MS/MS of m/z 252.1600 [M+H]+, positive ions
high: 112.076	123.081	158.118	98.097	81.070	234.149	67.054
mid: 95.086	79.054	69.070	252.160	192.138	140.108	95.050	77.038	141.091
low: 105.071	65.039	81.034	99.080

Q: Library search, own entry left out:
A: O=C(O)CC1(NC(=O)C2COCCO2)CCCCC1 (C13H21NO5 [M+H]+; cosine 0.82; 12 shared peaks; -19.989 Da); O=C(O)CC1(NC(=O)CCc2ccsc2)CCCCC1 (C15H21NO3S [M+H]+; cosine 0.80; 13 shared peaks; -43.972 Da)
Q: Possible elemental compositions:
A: C14H21NO3 (+2.3 ppm), C12H18FN5 (-7.6 ppm), C7H18FN7O2 (+8.5 ppm); 8 CHNOPSFCl formulas within 10 ppm
Q: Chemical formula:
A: C14H21NO3
Q: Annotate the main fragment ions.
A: 158.118 C8H16NO2+, 123.081 C8H11O+, 112.076 C6H10NO+, 98.097 C6H12N+, 81.070 C6H9+
Q: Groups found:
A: carboxylic acid; amide
Q: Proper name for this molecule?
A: 2-[1-(cyclopent-3-ene-1-amido)cyclohexyl]acetic acid
Q: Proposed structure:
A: O=C(O)CC1(NC(=O)C2CC=CC2)CCCCC1
Q: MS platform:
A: Bruker timsTOF Pro 2
Q: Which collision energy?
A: stepped 20/40/60 eV
Q: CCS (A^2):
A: 155.5
